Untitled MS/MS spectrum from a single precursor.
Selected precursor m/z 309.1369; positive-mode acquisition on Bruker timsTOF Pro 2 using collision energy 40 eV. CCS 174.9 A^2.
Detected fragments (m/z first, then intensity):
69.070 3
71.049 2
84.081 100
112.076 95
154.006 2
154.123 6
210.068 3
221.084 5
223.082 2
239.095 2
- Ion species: [M+H]+
- neutral_monoisotopic_mass: 308.1292
- Which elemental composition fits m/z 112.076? C6H10NO+
- What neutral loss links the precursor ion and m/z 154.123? C7H6ClNO
- Best-fit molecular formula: C16H21ClN2O2
- Putative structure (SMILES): CCCC(=O)N1CCCC(C(=O)Nc2cccc(Cl)c2)C1
